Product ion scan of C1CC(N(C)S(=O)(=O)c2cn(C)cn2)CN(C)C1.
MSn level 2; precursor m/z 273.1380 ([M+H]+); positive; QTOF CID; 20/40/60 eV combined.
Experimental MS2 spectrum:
98.097;100.0 <C6H12N+>|273.139;74.5 <C11H21N4O2S+>|84.081;17.3 <C5H10N+>|70.066;11.8 <C4H8N+>|96.082;6.0 <C6H10N+>|176.049;4.3 <C5H10N3O2S+>|191.085;3.9 <C7H15N2O2S+>|82.066;2.5 <C5H8N+>
Ion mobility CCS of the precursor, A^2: 165.1
